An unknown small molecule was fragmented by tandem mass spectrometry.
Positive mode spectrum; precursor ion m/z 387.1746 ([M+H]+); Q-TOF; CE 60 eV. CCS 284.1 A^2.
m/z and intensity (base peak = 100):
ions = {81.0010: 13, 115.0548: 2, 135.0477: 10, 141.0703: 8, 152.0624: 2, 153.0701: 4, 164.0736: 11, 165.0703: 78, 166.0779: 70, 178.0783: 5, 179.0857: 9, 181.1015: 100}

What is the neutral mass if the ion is [M+H]+? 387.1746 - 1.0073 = 386.1673 Da.
100 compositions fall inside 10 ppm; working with C21H26N2O3S (+2.4 ppm; RDBE 10).
Peak-by-peak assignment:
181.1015 C14H13+, loss of C7H14N2O3S
166.0779 C13H10+, loss of C8H17N2O3S
165.0703 C13H9+, loss of C8H18N2O3S
164.0736 C6H14NO2S+, loss of C15H13NO
81.0010 CH5O2S+, loss of C20H22N2O
Q: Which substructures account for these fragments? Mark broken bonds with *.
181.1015 *Cc1ccc(-c2ccccc2)c(C)c1
166.0779 *c1ccc(-c2ccccc2)c(C)c1
165.0703 *c1ccc(-c2ccccc2)c(C)c1
164.0736 *N1CCS(=O)(=O)CC(C)C1
The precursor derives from 6-methyl-N-({2-methyl-[1,1'-biphenyl]-4-yl}methyl)-1,1-dioxo-1lambda6,4-thiazepane-4-carboxamide (C21H26N2O3S), SMILES Cc1cc(CNC(=O)N2CCS(=O)(=O)CC(C)C2)ccc1-c1ccccc1.
